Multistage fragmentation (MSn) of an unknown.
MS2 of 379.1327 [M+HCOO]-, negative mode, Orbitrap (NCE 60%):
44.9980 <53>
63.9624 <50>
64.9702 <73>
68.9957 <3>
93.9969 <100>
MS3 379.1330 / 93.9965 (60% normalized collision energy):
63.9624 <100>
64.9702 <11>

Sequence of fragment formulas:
C18H23N2O5S-, minus C17H19NO3 gives CH4NO2S-
FORMULA	C17H22N2O3S
SMILES	c1(C(=O)N2CCC(S(=O)(=O)NC)CC2)ccc2c(c1)CCC=C2
